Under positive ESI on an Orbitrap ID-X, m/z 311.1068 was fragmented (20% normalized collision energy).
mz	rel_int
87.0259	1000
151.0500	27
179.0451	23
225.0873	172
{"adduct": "[M+H]+", "formula": "C14H18N2O4S", "smiles": "CCOC(=O)CNC(=O)c1ccnc(OC2CCSC2)c1"}
